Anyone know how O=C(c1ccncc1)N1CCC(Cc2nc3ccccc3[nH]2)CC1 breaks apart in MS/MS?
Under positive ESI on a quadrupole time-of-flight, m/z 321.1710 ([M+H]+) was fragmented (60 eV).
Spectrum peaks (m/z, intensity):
[77.040, 2],[78.035, 100],[80.050, 12],[82.066, 4],
[92.050, 7],[104.050, 7],[106.029, 44],[131.061, 53],
[132.069, 93],[135.056, 8],[145.077, 15],[156.069, 6],
[157.077, 6],[158.084, 2],[169.077, 13],[171.093, 10],
[183.092, 8],[199.124, 5]
CCS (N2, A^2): 177.8
